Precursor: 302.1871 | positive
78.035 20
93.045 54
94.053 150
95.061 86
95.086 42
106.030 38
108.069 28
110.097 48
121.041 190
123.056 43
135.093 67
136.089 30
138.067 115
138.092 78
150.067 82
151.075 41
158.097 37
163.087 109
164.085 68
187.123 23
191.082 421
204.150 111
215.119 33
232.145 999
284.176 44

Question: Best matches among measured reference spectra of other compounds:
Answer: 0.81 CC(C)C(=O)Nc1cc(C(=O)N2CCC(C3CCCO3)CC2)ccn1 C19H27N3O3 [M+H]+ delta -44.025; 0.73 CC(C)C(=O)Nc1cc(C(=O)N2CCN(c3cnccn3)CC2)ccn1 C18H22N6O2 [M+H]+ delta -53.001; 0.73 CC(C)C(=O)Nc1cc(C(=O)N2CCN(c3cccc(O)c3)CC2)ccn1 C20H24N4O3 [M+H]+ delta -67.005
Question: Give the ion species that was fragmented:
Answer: [M+H]+
Question: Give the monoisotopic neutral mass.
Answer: 301.1790
Question: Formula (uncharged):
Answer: C17H23N3O2
Question: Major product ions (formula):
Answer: 232.145 C13H18N3O+; 204.150 C12H18N3+; 191.082 C10H11N2O2+; 121.041 C6H5N2O+; 94.053 C5H6N2+
Question: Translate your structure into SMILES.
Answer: CC(C)C(=O)Nc1cc(C(=O)N2CCCC2C2CC2)ccn1
Question: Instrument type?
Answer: Bruker timsTOF Pro 2
Question: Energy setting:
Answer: 40 eV
